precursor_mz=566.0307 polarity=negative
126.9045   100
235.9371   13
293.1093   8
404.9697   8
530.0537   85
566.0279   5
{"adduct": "[M+Cl]-", "neutral_mass": "531.0631", "formula": "C21H21F3IN3O2", "fragments": "530.0537 C21H20F3IN3O2-; 235.9371 C6H4FIN-; 126.9045 I-", "groups": "amide; alcohol; secondary amine; aniline nitrogen; benzene ring; piperidine; aryl fluoride", "name": "Cobimetinib", "smiles": "c1(F)c(F)ccc(C(=O)N2CC(O)(C3CCCCN3)C2)c1Nc1ccc(I)cc1F", "instrument": "Orbitrap ID-X", "collision_energy": "NCE 15/20/60 merged"}
